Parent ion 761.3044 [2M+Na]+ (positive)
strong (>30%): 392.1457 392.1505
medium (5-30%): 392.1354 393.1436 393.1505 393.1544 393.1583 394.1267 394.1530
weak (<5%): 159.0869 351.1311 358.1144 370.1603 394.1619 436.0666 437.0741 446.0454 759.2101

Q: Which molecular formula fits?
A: C21H23NO5
Q: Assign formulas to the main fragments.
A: 392.1457 C21H23NNaO5+
Q: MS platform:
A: Bruker timsTOF Pro 2
Q: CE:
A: 20 eV
Q: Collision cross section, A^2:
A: 264.1
